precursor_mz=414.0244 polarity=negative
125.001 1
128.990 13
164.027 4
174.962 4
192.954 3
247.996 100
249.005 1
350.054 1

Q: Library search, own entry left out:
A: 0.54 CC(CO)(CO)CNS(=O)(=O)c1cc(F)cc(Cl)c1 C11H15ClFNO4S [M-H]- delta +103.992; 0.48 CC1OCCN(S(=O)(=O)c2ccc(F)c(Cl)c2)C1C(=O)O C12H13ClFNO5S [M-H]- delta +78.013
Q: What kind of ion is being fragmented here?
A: [M+HCOO]-
Q: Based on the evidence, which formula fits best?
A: C13H17ClFNO4S2
Q: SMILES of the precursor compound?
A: CC(CS(C)(=O)=O)N(C1CC1)S(=O)(=O)c1ccc(Cl)cc1F
Q: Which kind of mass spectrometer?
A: Bruker timsTOF Pro 2
Q: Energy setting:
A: stepped 20/40/60 eV
Q: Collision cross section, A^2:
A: 180.9
